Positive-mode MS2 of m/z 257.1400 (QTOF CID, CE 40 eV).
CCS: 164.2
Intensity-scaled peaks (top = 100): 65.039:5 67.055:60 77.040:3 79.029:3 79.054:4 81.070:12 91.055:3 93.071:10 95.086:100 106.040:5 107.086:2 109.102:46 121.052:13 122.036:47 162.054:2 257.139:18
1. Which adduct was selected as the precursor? [M+H]+
2. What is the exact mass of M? 256.1324
3. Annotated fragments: 121.052 C5H5N4+; 109.102 C8H13+; 95.086 C7H11+; 81.070 C6H9+; 67.055 C5H7+
4. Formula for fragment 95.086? C7H11+
5. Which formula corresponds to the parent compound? C14H16N4O
6. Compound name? 2-[5-({bicyclo[2.2.1]heptan-2-yl}methyl)-1,2,4-oxadiazol-3-yl]pyrazine
7. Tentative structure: c1cnc(-c2noc(CC3CC4CCC3C4)n2)cn1
